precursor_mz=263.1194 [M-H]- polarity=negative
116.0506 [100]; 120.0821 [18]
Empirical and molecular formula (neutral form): C17H16N2O
Peak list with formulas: 120.0821 C8H10N-, 116.0506 C8H6N-
Which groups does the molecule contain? amide; benzene ring; indole
Tentative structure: Cc1ccc(NC(=O)c2c[nH]c3ccccc23)c(C)c1
Which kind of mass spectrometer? Bruker timsTOF Pro 2
Which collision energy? 40 eV
Collision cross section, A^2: 166.3
